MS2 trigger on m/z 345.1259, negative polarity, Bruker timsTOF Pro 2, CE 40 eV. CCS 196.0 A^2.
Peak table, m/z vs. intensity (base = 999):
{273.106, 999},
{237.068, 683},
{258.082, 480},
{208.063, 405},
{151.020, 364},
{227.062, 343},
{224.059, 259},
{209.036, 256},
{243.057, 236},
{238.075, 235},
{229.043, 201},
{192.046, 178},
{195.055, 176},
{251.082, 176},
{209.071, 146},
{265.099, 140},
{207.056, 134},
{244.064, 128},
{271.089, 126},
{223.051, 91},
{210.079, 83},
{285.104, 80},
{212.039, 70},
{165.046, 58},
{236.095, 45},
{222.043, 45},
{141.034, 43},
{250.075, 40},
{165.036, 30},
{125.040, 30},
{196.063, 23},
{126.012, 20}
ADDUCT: [M-H]-
FORMULA: C18H19FN2O4
SMILES: COc1cc(F)cc(OC)c1C=Cc1ncc(C(=O)O)c(C(C)C)n1
